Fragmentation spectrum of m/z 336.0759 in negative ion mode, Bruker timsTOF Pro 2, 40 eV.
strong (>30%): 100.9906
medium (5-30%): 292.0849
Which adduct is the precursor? [M-H]-
Which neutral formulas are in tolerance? C15H16ClN3O4 (+0.7 ppm), C12H18F2N3O2PS (+1.9 ppm), C11H9F2N9O2 (-4.6 ppm); 82 CHNOPSFCl formulas within 10 ppm
Which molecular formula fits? C15H16ClN3O4
List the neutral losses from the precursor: CO2 (carbon dioxide) to 292.0849
SMILES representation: O=C(O)C1CCCCN1C(=O)c1ccc(Cn2cc(Cl)cn2)o1
